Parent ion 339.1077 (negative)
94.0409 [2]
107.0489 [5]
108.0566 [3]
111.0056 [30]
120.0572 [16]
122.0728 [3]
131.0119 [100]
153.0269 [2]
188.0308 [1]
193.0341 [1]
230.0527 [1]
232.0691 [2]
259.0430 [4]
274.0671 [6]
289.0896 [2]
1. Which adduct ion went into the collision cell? [M-H]-
2. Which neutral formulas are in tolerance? C15H15F3N4O2 (+0.8 ppm), C14H19F3O6 (+4.7 ppm), C11H20N2O10 (+9.4 ppm); 77 CHNOPSFCl formulas within 10 ppm
3. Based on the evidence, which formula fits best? C15H15F3N4O2
4. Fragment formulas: 131.0119 C6H2F3-; 120.0572 C6H6N3-; 111.0056 C6HF2-
5. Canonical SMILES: CN(CC1OCCC1c1ncn[nH]1)C(=O)c1cc(F)c(F)cc1F
6. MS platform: Bruker timsTOF Pro 2
7. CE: 40 eV
8. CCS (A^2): 169.6
